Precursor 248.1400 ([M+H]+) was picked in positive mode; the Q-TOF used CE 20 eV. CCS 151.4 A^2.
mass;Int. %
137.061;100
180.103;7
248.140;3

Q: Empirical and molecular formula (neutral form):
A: C13H17N3O2
Q: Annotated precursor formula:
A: C13H18N3O2+
Q: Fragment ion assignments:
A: 180.103 C10H14NO2+, 137.061 C8H9O2+
Q: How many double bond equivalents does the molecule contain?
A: 7
Q: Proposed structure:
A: COc1ccc(CNCCn2ccnc2)cc1O
